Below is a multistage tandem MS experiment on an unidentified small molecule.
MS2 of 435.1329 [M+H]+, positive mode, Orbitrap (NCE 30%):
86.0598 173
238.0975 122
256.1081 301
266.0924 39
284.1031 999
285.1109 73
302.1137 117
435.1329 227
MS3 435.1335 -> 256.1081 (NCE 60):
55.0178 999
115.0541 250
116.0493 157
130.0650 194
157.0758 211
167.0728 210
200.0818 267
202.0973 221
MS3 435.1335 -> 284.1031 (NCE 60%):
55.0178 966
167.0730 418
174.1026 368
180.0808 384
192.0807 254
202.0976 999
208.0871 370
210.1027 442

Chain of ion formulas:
C19H23N4O6S+ -(C5H9NO4S)-> C14H14N3O2+
C19H23N4O6S+ -(C4H9NO3S)-> C15H14N3O3+
{"formula": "C19H22N4O6S", "smiles": "COc1ccc(-c2c(C)nn3c2NC(=O)CCC3=O)cc1S(=O)(=O)N1CCOCC1", "name": "3-[4-METHOXY-3-(MORPHOLINE-4-SULFONYL)PHENYL]-2-METHYL-4H,5H,6H,7H,8H-PYRAZOLO[1,5-A][1,3]DIAZEPINE-5,8-DIONE"}
